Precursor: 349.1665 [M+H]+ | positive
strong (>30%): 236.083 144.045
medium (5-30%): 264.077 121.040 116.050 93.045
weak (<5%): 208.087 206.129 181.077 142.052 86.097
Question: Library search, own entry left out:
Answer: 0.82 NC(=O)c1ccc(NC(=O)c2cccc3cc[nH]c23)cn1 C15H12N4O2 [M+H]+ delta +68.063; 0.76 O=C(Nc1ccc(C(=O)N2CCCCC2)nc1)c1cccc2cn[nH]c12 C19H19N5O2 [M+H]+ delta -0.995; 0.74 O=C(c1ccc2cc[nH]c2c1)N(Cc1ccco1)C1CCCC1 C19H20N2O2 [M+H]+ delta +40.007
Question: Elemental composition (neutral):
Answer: C20H20N4O2
Question: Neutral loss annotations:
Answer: C5H11N (piperidine) to 264.077
Question: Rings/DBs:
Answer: 13
Question: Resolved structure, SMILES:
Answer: O=C(Nc1ccc(C(=O)N2CCCCC2)nc1)c1cccc2cc[nH]c12
Question: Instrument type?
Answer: Bruker timsTOF Pro 2
Question: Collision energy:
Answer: 40 eV
Question: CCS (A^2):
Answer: 191.7
